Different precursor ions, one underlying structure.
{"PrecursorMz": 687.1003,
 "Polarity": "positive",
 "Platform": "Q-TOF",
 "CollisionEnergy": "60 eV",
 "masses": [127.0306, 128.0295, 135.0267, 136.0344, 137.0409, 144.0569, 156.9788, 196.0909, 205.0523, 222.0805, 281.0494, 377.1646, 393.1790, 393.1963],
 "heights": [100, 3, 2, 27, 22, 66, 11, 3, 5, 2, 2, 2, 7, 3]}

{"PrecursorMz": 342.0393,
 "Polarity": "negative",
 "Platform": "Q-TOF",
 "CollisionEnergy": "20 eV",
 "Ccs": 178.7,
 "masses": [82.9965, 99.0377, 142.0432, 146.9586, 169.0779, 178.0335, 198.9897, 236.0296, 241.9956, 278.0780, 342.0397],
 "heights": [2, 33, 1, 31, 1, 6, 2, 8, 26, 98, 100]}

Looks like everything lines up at 343.0465 from 687.1003 as [2M+H]+; 343.0466 from 342.0393 as [M-H]- neutral.
FORMULA	C13H14FN3O3S2
FRAGMENTS	from the [2M+H]+ precursor, 144.0569 C5H7FN3O+; 127.0306 C5H4FN2O+
SMILES	Cc1[nH]nc(C(=O)NC2CC(C)S(=O)(=O)c3sccc32)c1F
